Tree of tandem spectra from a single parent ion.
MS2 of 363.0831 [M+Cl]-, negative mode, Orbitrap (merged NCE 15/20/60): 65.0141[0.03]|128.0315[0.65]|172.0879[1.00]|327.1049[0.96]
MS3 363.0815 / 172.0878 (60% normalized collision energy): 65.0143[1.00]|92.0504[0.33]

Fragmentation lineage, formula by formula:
C17H14ClF2N4O-, minus C7H4ClF2NO gives C10H10N3-
{"formula": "C17H14F2N4O", "class": "Azoles / Pyrazoles", "smiles": "c1c(C)nn(-c2ccccc2)c1NC(=O)Nc1ccc(F)c(F)c1"}
